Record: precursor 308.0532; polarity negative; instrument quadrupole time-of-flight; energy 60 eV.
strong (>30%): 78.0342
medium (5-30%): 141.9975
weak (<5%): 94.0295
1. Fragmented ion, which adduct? [M-H]-
2. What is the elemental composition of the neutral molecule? C13H15N3O2S2
3. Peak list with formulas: 141.9975 C5H4NO2S-, 78.0342 C5H4N-
4. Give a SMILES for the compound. s1c(NS(=O)(=O)c2cccnc2)nc2c1CCCCC2
